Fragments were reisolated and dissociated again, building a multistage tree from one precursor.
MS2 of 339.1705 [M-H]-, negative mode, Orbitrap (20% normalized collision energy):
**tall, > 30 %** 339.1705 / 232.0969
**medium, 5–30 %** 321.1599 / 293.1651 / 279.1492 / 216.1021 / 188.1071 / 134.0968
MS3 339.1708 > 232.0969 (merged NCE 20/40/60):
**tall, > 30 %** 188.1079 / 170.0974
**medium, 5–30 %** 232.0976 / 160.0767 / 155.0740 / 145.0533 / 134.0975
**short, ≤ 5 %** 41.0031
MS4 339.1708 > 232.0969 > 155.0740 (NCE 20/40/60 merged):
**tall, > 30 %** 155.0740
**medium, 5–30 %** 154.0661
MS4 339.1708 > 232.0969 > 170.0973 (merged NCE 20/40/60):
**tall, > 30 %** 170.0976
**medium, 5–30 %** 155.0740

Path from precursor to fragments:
C20H23N2O3- -(C7H9N)-> C13H14NO3- -(C2H5O3)-> C11H9N-
C20H23N2O3- -(C7H9N)-> C13H14NO3- -(CH2O3)-> C12H12N-
formula: C20H24N2O3
smiles: CCc1cccc(C)c1NC(=O)CC(NCc1ccccc1)C(=O)O
name: 2-(benzylamino)-4-((2-ethyl-6-methylphenyl)amino)-4-oxobutanoic acid
